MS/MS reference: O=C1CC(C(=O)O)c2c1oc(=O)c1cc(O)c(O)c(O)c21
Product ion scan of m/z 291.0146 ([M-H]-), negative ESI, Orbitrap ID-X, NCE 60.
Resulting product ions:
pico 191.0348 intens. 100 | pico 145.0293 intens. 73 | pico 173.0242 intens. 56 | pico 190.0269 intens. 49 | pico 147.0450 intens. 42 | pico 247.0246 intens. 38 | pico 163.0400 intens. 35 | pico 119.0500 intens. 30 | pico 135.0450 intens. 29 | pico 219.0297 intens. 20 | pico 175.0397 intens. 20 | pico 174.0319 intens. 12
